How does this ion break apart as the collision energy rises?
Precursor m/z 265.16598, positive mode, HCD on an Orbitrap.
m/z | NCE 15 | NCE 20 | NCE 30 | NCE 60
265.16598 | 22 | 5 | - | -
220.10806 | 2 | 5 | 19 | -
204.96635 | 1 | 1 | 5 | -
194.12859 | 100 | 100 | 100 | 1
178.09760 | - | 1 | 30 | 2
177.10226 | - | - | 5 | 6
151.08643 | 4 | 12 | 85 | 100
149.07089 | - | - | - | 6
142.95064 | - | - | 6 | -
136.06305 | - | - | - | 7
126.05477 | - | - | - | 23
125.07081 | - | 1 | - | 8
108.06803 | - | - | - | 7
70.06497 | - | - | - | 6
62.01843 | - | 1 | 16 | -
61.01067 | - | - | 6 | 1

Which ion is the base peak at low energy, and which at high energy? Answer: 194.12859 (C10H16N3O+) and 151.08643 (C8H11N2O+), respectively.
1. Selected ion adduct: [M+H]+
2. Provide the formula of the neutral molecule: C13H20N4O2
3. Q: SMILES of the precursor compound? CCNC(=O)N1CCN(c2cc(OC)ccn2)CC1
